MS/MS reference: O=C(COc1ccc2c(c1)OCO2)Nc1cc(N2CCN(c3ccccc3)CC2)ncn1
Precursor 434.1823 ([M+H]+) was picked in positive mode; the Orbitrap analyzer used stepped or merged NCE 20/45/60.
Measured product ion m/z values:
big peaks | 123.0664 434.1818
mid-size peaks | 132.0807 133.0885 137.0821 145.0886 165.0772 177.0772 240.1246 256.1556 296.1508 416.1715
small peaks | 144.0807 151.0389 178.0850 297.1583
